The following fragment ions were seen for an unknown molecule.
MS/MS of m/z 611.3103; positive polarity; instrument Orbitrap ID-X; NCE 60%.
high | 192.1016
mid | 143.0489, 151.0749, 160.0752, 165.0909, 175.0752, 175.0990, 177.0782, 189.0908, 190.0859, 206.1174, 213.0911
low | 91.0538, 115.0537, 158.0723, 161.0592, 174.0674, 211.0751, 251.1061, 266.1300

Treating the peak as [M+H]+ leaves a neutral of 611.3103 - 1.0073 = 610.3030 Da.
Filtering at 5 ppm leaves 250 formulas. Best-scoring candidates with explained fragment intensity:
C32H42F4N2O5 +0.1 ppm, 100%
C31H43N6O5P -0.4 ppm, 100%
C30H39FN8O5 +0.5 ppm, 100%
C32H43ClN6O4 -0.7 ppm, 100%
C37H42N2O6 -2.1 ppm, 100%
Candidate C37H42N2O6 preferred (-2.1 ppm, RDBE 18); candidates such as C32H42F4N2O5 achieve the same coverage only with more heteroatom kinds.
Product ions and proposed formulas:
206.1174 C12H16NO2+, loss of C25H27NO4
192.1016 C11H14NO2+, loss of C26H29NO4
177.0782 C10H11NO2+, loss of C27H32NO4
175.0990 C11H13NO+, loss of C26H30NO5
175.0752 C11H11O2+, loss of C26H32N2O4
151.0749 C9H11O2+, loss of C28H32N2O4
143.0489 C10H7O+, loss of C27H36N2O5
Answer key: Daurisoline (C37H42N2O6); SMILES COc1cc2c(cc1O)C(Cc1ccc(O)c(Oc3ccc(CC4c5cc(OC)c(OC)cc5CCN4C)cc3)c1)N(C)CC2
Chemical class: Benzylisoquinolines
